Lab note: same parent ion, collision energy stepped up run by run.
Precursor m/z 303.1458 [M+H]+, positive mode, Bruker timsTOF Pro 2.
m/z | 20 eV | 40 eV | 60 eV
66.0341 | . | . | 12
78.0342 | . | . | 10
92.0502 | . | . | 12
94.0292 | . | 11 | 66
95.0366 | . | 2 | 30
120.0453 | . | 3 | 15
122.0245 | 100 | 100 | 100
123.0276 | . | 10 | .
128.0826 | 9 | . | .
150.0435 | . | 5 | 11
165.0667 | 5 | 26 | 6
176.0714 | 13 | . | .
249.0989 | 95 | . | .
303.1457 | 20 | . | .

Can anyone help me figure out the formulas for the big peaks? 249.0989 C11H13N4O3+, 176.0714 C10H10NO2+, 165.0667 C8H9N2O2+, 150.0435 C7H6N2O2+, 122.0245 C6H4NO2+, 120.0453 C7H6NO+, 94.0292 C5H4NO+, 92.0502 C6H6N+
Formula: C15H18N4O3
Elucidated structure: C1CC1COc1ccc(C(=O)NC(C)c2nc(C)no2)cn1
